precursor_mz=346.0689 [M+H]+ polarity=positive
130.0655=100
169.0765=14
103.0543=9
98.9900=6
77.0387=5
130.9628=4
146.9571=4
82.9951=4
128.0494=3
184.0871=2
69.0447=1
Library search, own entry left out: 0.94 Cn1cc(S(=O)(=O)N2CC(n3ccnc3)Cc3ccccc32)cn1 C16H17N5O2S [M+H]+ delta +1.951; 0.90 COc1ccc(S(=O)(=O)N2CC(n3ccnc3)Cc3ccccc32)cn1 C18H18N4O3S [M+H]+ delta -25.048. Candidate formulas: C24H11NS (+1.2 ppm), C11H16ClF3N3O2P (-1.3 ppm), C16H15N3O2S2 (+3.1 ppm); 106 CHNOPSFCl formulas within 10 ppm. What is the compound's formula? C16H15N3O2S2. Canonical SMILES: c1nccn1C1Cc2ccccc2N(S(=O)(=O)c2cccs2)C1. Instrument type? Bruker timsTOF Pro 2. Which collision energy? 60 eV. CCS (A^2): 171.0.
